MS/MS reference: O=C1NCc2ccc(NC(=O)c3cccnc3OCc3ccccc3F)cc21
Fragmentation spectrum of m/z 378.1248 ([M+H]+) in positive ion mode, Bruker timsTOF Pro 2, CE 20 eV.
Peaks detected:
strong (>30%): 109.045 122.024 257.109 360.115 378.126
medium (5-30%): 230.062 282.088
weak (<5%): 161.072
Ion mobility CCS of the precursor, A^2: 192.2
